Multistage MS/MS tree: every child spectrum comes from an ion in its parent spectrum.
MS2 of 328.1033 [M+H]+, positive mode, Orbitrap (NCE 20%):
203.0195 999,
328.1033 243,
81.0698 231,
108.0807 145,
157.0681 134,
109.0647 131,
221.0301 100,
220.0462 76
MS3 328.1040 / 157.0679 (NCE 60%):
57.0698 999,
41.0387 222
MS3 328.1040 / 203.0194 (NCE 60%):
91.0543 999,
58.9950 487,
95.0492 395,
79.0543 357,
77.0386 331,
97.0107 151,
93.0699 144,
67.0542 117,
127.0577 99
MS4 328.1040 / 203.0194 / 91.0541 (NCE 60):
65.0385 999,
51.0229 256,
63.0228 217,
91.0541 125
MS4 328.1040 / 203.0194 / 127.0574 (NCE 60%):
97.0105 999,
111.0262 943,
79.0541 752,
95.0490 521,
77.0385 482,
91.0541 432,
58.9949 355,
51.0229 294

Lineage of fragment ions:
C15H22NO3S2+, minus C7H11NO gives C8H11O2S2+, minus CH4O2S2 gives C7H7+
C15H22NO3S2+, minus C7H11NO gives C8H11O2S2+, minus CO2S gives C7H11S+
{"formula": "C15H21NO3S2", "smiles": "CC(C)(C)c1ccc(S(=O)(=O)NC(=O)C2CC=CCC2)s1"}
